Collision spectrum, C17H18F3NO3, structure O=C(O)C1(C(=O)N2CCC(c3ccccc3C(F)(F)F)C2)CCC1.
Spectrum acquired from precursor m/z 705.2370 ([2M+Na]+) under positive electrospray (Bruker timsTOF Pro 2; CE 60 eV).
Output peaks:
intense | 238.080 [C11H12F3NNa+]
moderate | 105.032 [C5H6NaO+]; 238.088
faint | 135.079
Ion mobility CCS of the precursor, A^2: 256.9
